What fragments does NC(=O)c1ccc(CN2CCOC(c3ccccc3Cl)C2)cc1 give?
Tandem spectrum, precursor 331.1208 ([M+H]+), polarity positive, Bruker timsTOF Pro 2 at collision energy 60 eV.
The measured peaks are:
Mass,rel_int %
77.0398,8
79.0556,6
106.0659,100
134.0608,4
